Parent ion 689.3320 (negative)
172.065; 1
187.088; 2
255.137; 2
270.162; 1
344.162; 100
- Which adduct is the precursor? [2M-H]-
- What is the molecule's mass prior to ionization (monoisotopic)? 345.1689
- What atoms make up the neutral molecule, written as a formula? C18H23N3O4
- Annotate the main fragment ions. 344.162 C18H22N3O4-
- SMILES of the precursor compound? COc1ccc(CN2CCN(C3(C(=O)O)CCOC3)CC2)cc1C#N
- MS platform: Bruker timsTOF Pro 2
- Collision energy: 40 eV
- Collision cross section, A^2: 265.0
